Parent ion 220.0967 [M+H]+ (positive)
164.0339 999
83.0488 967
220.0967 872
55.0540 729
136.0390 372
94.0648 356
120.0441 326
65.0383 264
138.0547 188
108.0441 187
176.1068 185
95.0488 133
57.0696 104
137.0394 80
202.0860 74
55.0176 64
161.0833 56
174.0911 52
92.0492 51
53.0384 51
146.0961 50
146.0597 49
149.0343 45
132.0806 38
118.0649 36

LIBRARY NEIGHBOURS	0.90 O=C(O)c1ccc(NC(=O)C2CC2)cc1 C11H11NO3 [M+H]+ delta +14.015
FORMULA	C12H13NO3
FRAGMENTS	164.0339 C8H6NO3+, 83.0488 C5H7O+, 55.0540 C4H7+
SMILES	CC1CC1C(=O)Nc1ccc(C(=O)O)cc1
INSTRUMENT	Orbitrap ID-X
COLLISION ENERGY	NCE 20/30/60 merged
